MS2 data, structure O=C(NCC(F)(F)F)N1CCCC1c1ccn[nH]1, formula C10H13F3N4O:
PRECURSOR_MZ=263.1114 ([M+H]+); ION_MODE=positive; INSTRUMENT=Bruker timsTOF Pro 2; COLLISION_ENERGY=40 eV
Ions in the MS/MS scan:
large (above 30% of base peak) at m/z 121.0764.
medium (5-30%) at m/z 80.0500, 81.0452, 94.0656, 119.0609.
small (below 5%) at m/z 77.0391, 81.0575, 100.0373, 104.0495, 106.0530, 107.0603, 108.0687, 138.1031, 164.0823.
